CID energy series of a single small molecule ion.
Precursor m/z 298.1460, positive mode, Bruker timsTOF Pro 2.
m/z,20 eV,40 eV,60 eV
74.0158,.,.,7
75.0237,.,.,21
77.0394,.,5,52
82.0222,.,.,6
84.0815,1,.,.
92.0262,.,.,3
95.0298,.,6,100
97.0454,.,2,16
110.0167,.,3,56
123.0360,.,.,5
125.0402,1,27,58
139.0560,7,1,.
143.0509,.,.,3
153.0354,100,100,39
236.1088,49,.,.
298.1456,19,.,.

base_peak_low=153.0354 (C8H6FO2+); base_peak_high=95.0298 (C6H4F+)
1. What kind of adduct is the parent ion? [M+H]+
2. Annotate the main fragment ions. 236.1088 C13H15FNO2+, 153.0354 C8H6FO2+, 125.0402 C7H6FO+, 110.0167 C6H3FO+, 97.0454 C6H6F+, 95.0298 C6H4F+
3. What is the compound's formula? C15H20FNO4
4. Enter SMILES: COc1cc(C(=O)N2CCC(OCCO)CC2)ccc1F
5. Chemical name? 2-{[1-(4-fluoro-3-methoxybenzoyl)piperidin-4-yl]oxy}ethan-1-ol
